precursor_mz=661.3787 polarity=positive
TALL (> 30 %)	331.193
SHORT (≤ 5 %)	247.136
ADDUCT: [2M+H]+
NEUTRAL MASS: 330.1856
FORMULA: C18H23FN4O
SMILES: CCCCC(=O)Nc1cc(-c2nnc3n2CCCCC3)ccc1F
INSTRUMENT: Bruker timsTOF Pro 2
COLLISION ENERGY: 60 eV
CCS: 259.8
